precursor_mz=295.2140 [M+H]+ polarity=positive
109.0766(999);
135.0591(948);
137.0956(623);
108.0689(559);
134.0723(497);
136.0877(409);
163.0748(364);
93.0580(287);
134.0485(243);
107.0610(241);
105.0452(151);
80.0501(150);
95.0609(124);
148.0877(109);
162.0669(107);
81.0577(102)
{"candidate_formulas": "C12H27FN4O3 (0.0 ppm), C14H31ClN2O2 (-2.3 ppm), C15H26N4O2 (+3.9 ppm), C12H30N4O2S (-7.6 ppm), C20H26N2 (-9.8 ppm); 11 CHNOPSFCl formulas within 10 ppm", "formula": "C15H26N4O2", "smiles": "Cc1ccc(NC(=O)NC(CO)C(C)(C)C)c(N(C)C)n1", "instrument": "Bruker timsTOF Pro 2", "collision_energy": "60 eV", "ccs": "174.1"}
